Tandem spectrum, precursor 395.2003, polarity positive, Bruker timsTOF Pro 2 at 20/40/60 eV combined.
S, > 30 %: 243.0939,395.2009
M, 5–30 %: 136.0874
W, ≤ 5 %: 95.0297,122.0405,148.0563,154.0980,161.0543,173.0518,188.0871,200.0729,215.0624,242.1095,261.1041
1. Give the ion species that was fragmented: [M+H]+
2. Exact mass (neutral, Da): 394.1917
3. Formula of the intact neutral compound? C21H23FN6O
4. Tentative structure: Cc1nnc2n1CC(NC(=O)c1nn(-c3cccc(F)c3)c3c1CCCC3)CC2
